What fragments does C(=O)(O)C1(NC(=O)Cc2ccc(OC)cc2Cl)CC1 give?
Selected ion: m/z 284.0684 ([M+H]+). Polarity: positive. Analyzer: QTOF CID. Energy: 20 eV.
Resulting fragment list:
102.0554 23 C4H8NO2+
155.0263 100 C8H8ClO+
238.0635 31 C12H13ClNO2+
266.0582 11 C13H13ClNO3+
